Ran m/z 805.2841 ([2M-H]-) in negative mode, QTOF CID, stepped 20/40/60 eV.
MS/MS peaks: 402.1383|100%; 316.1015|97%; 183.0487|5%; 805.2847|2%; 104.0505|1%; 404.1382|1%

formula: C21H25NO5S
fragments: 402.1383 C21H24NO5S-; 316.1015 C17H18NO3S-; 183.0487 C9H11O2S-
smiles: CC(CN(Cc1ccccc1)C(=O)c1ccc(S(=O)(=O)C(C)C)cc1)C(=O)O
